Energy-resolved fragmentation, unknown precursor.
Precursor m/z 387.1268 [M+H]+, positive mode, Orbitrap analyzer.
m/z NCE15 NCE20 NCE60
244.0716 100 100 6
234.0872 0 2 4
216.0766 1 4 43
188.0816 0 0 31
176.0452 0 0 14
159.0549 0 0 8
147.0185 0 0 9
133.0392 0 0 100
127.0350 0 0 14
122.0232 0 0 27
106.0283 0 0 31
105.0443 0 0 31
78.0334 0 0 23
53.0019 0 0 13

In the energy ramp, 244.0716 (C12H10N3O3+) starts as the base peak and 133.0392 (C7H5N2O+) ends as it.
What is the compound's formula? C19H16F2N4O3. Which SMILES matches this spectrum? O=C(Cn1cc(-c2nc(C3CC3)no2)ccc1=O)NCc1ccc(F)cc1F.
